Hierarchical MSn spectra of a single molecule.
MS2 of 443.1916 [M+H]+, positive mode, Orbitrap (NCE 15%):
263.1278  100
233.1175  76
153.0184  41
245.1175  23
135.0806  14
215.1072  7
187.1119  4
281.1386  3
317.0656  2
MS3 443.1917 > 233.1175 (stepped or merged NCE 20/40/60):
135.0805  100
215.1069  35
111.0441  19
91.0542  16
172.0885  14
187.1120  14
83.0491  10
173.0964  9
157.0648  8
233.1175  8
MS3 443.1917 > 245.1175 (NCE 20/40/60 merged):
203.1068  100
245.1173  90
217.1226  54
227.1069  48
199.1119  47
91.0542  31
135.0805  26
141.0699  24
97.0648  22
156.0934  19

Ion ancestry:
C21H31O10+ -(C7H14O7)-> C14H17O3+
C21H31O10+ -(C6H14O7)-> C15H17O3+
formula	C21H30O10
class	Sesquiterpenoids
smiles	CC(C=CC1(O)C(C)=CC(=O)CC1(C)COC1OC(CO)C(O)C(O)C1O)=CC(=O)O
